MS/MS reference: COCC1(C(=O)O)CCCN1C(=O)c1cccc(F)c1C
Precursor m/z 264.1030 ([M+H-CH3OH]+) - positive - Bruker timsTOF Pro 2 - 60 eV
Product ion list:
83.029 [40.3]
89.038 [4.6]
109.045 [100.0]
121.047 [2.0]
135.046 [2.1]
137.040 [5.6]
